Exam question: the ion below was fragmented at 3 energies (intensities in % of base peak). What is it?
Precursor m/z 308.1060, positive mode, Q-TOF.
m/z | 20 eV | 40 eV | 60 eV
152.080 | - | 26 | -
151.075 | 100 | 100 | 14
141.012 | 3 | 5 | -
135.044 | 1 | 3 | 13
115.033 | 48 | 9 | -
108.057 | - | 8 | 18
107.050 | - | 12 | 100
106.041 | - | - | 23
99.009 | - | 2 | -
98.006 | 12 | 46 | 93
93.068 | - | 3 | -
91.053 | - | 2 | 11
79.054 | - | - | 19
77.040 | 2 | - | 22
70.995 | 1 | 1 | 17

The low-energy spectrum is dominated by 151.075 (C9H11O2+), the high-energy spectrum by 107.050 (C7H7O+).
Note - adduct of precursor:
[M+H]+
Peak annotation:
151.075 C9H11O2+, 135.044 C8H7O2+, 115.033 C4H7N2S+, 107.050 C7H7O+, 98.006 C4H4NS+, 91.053 C7H7+, 79.054 C6H7+, 77.040 C6H5+
MolecularFormula:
C14H17N3O3S
2D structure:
COc1ccc(CNC(=O)NCc2cscn2)cc1OC
